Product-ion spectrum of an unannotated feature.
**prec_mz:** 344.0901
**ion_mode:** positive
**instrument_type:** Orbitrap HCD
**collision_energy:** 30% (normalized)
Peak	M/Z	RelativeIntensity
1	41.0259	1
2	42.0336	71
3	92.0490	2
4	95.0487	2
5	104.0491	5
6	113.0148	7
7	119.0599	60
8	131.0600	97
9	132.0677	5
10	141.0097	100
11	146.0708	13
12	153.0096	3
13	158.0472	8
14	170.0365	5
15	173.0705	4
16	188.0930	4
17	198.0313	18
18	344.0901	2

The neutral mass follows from [M+H]+ as 344.0901 - 1.0073 = 343.0828 Da.
5 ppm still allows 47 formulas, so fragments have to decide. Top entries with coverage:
C12H12F3N7S +0.4 ppm, 90%
C15H14N5O3P -1.8 ppm, 93%
C10H14F4N5O2P +2.0 ppm, 92%
C16H14ClN5O2 -2.3 ppm, 99%
C9H13F4N7OS -3.0 ppm, 95%
Result: C16H14ClN5O2 explains the most MS/MS signal at -2.3 ppm, RDBE 12.
Subformula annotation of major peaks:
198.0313 C9H9ClNO2+, loss of C7H6N4
188.0930 C9H10N5+, loss of C7H5ClO2
170.0365 C8H9ClNO+, loss of C8H6N4O
141.0097 C7H6ClO+, loss of C9H9N5O
113.0148 C6H6Cl+, loss of C10H9N5O2
104.0491 C7H6N+, loss of C9H9ClN4O2
42.0336 C2H4N+, loss of C14H11ClN4O2
Everything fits O=C(COc1ccc(Cl)cc1)NCc1nnnn1-c1ccccc1, a C16H14ClN5O2 molecule.
